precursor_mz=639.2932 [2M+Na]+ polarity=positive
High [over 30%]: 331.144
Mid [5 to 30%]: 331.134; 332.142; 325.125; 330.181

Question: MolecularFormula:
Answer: C19H20N2O2
Question: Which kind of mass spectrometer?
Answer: Bruker timsTOF Pro 2
Question: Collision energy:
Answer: 20 eV
Question: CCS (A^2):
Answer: 252.3
